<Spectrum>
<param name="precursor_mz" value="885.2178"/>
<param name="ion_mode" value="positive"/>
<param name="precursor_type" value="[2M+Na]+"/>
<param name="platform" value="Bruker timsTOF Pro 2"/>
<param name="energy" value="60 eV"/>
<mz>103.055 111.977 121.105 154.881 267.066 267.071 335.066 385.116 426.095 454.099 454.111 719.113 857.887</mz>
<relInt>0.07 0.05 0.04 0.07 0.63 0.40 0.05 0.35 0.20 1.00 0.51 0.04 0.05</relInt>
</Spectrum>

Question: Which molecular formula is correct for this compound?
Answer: C19H16F3N7S
Question: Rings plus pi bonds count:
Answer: 14
Question: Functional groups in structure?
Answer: thioether, benzene ring, trifluoromethyl
Question: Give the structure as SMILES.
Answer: Cc1ccccc1-c1nnc(SCc2nnnn2-c2ccc(C(F)(F)F)cc2)n1C
